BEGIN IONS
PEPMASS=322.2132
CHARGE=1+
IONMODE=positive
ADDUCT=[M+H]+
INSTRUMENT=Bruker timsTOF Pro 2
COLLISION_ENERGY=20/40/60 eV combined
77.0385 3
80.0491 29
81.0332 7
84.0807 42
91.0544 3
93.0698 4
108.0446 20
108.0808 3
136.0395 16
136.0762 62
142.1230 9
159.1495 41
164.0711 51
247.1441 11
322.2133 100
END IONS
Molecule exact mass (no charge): 321.2052
Top-ranked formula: C17H27N3O3
Ion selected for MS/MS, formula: C17H28N3O3+
Fragment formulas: 164.0711 C9H10NO2+; 159.1495 C8H19N2O+; 136.0762 C8H10NO+; 84.0807 C5H10N+; 80.0491 C5H6N+
Tentative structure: CCOc1cccc(CC(=O)N2CCC(N(C)CCO)C2C)n1
